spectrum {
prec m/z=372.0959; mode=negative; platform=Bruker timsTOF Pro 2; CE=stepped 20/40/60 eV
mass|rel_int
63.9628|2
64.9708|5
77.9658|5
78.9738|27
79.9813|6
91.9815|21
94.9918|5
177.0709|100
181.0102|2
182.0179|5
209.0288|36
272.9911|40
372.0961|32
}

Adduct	[M-H]-
Formula	C16H21ClFN3O2S
Rdbe	7
Smiles	O=S(=O)(NCCc1c[nH]c2cc(F)c(Cl)cc12)N1CCCCCC1
